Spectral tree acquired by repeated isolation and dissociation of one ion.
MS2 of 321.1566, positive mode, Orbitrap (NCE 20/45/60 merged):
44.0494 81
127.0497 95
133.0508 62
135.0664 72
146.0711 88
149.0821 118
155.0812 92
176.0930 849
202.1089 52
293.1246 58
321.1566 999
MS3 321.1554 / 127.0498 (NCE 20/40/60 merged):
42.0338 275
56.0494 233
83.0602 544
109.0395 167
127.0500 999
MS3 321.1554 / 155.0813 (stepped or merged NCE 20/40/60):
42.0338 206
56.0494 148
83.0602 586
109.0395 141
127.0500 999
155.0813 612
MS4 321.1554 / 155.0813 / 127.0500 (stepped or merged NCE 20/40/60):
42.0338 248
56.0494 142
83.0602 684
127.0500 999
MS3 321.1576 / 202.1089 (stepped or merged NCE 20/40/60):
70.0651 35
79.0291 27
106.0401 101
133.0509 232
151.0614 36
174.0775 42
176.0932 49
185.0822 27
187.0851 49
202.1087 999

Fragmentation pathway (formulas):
C16H17N8+, minus C6H5N3 gives C10H12N5+
Q: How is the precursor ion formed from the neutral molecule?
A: [M+H]+
Q: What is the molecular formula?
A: C16H16N8
Q: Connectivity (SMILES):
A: c1(N2CCN(c3cnccc3C#N)CC2)ncnc2c1ncn2C
